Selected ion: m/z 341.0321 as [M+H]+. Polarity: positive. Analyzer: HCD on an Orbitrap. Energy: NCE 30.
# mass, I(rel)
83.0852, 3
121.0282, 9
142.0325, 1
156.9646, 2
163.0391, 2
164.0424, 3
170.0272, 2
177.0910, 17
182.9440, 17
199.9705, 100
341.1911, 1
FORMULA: C14H17BrN2OS
FRAGMENTS: 199.9705 C7H7BrNO+; 182.9440 C7H4BrO+; 83.0852 C6H11+
